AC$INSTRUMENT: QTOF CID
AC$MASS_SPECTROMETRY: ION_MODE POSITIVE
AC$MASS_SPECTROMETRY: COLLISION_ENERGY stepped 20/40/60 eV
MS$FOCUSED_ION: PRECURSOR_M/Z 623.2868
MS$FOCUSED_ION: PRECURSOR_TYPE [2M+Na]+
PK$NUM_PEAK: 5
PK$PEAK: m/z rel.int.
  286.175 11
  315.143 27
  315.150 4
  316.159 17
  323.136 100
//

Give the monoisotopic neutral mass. 300.1474. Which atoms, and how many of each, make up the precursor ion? C34H40N4NaO6+. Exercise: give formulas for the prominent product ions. 323.136 C17H20N2NaO3+. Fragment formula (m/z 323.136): C17H20N2NaO3+. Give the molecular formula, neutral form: C17H20N2O3. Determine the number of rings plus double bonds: 9. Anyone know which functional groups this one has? amide; benzene ring; morpholine. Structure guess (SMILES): CCc1ccc(C2CN(C(=O)Cc3ccon3)CCO2)cc1.
